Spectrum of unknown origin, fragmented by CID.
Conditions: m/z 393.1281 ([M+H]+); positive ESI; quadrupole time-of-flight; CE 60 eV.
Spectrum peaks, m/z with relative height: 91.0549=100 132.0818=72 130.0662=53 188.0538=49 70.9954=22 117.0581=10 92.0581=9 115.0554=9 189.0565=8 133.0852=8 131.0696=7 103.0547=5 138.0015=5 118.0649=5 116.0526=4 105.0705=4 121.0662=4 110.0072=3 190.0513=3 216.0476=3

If [M+H]+ is correct, the neutral compound is 393.1281 - 1.0073 = 392.1208 Da.
formula_candidates=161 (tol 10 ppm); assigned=C22H20N2O3S; error=+3.5 ppm; rdbe=14
Formulas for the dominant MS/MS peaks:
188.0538 C11H10NS+, loss of C11H11NO3
132.0818 C9H10N+, loss of C13H11NO3S
130.0662 C9H8N+, loss of C13H13NO3S
117.0581 C8H7N+, loss of C14H14NO3S
115.0554 C9H7+, loss of C13H14N2O3S
103.0547 C8H7+, loss of C14H14N2O3S
91.0549 C7H7+, loss of C15H14N2O3S; benzyl/tropylium
Interpreted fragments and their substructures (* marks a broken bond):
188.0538 *Cc1csc(Cc2ccccc2)n1
132.0818 *C1CN(*)Cc2ccccc21
130.0662 *C1CN(*)Cc2ccccc21
91.0549 *Cc1ccccc1
Everything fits O=C(O)C1CN(C(=O)Cc2csc(Cc3ccccc3)n2)Cc2ccccc21, a C22H20N2O3S molecule.
